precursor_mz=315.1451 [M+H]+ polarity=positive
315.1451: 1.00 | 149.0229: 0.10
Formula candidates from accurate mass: C16H18N4O3 (-0.2 ppm), C10H19N8O2P (+3.1 ppm), C11H21F3N4OS (-3.2 ppm), C13H24F2O4S (+4.7 ppm); 21 CHNOPSFCl formulas within 5 ppm
Neutral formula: C16H18N4O3
What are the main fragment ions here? 149.0229 C8H5O3+
Resolved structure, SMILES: CC(C)c1nnc2n1CCN(C(=O)c1ccc3c(c1)OCO3)C2
Name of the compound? 7-(2H-1,3-BENZODIOXOLE-5-CARBONYL)-3-(PROPAN-2-YL)-5H,6H,7H,8H-[1,2,4]TRIAZOLO[4,3-A]PYRAZINE
Instrument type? Orbitrap ID-X
Energy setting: NCE 20%
